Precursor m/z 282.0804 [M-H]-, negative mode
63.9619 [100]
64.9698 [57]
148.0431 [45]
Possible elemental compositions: C11H19F2NOS2 (+0.2 ppm), C13H17NO4S (-0.5 ppm), C8H18ClN5O2S (+2.5 ppm), C7H18N5O3PS (+3.1 ppm), C14H18FNS2 (+4.3 ppm); 13 CHNOPSFCl formulas within 5 ppm. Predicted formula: C13H17NO4S. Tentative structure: Cc1ccc(C(=O)O)cc1S(=O)(=O)N1CCCCC1. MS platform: Orbitrap ID-X. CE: NCE 60%.
